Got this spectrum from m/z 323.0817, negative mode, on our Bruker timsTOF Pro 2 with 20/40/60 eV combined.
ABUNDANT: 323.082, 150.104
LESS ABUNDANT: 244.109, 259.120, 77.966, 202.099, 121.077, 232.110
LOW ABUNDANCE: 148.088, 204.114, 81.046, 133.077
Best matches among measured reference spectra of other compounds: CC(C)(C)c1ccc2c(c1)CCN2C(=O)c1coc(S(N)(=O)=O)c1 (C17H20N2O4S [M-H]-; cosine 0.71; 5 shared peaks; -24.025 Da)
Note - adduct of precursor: [M-H]-
Proposed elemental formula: C13H16N4O4S
Can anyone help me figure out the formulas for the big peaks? 244.109 C13H14N3O2-, 232.110 C12H14N3O2-, 204.114 C11H14N3O-, 202.099 C11H12N3O-, 150.104 C8H12N3-, 148.088 C8H10N3-, 121.077 C7H9N2-, 77.966 NO2S-
Rings/DBs: 8
Identify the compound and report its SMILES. NS(=O)(=O)c1cc(C(=O)N2CCCC(c3ccn[nH]3)C2)co1
